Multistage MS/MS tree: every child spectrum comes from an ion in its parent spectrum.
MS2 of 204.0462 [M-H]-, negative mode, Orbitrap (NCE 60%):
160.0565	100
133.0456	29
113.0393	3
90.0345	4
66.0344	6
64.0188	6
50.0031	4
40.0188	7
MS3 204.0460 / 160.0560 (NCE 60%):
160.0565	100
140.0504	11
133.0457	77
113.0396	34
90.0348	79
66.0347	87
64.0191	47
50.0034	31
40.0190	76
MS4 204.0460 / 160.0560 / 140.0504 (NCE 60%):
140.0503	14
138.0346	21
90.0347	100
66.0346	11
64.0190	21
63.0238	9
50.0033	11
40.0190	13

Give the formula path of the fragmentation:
C11H7FNO2-, minus CO2 gives C10H7FN-, minus FH gives C10H6N-
Q: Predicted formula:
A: C11H8FNO2
Q: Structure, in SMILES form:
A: c1cc(F)ccc1-c1c[nH]cc1C(=O)O
